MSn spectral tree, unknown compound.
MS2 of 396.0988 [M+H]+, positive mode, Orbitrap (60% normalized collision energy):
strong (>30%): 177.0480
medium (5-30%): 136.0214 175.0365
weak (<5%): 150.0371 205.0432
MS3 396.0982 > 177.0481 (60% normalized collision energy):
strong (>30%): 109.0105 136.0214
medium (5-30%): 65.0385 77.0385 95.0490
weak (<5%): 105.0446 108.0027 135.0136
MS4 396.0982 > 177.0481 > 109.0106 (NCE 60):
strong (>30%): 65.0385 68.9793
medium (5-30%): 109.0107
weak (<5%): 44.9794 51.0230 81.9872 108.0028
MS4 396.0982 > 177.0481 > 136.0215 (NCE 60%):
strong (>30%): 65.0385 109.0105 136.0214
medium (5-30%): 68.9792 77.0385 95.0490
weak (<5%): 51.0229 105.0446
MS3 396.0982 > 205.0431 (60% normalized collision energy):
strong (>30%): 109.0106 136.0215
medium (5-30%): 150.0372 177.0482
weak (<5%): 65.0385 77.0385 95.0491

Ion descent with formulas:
C18H17F3N3O2S+ -(C9H8F3NO2)-> C9H9N2S+ -(C2H3N)-> C7H6NS+
C18H17F3N3O2S+ -(C8H8F3NO)-> C10H9N2OS+
formula	C18H16F3N3O2S
smiles	FC(F)(F)Oc1ccc(CNC(=O)CN(C)c2nc3ccccc3s2)cc1
